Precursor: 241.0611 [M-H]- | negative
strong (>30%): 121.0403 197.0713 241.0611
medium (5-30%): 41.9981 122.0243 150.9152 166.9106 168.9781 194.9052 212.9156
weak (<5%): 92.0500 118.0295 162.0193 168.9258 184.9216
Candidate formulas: C10H14ClF3O (-0.6 ppm), C8H19ClN2S2 (+2.3 ppm), C13H10N2O3 (-3.2 ppm); 10 CHNOPSFCl formulas within 5 ppm
Molecular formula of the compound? C13H10N2O3
What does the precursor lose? CO2 (carbon dioxide) to 197.0713
Structural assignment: O=C(O)c1cccc(NC(=O)c2cccnc2)c1
Instrument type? Orbitrap ID-X
Energy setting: NCE 20/30/60 merged
